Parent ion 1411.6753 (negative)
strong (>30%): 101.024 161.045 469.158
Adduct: [M+HCOO]-. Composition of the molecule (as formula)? C65H106O30. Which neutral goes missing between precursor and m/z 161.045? C60H98O27. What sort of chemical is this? Prenol lipids. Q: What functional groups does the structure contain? ester, alcohol, glycoside. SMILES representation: CC1OC(OC2C(CO)OC(OCC3OC(OC(=O)C45CCC(C)(C)CC4C4=CCC6C7(C)CCC(OC8OCC(O)C(O)C8OC8OC(CO)C(O)C(O)C8OC8OC(C)C(O)C(O)C8O)C(C)(C)C7CCC6(C)C4(C)CC5)C(O)C(O)C3O)C(O)C2O)C(O)C(O)C1O. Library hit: Raddeanoside R8. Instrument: Orbitrap ID-X. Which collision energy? 20% (normalized).
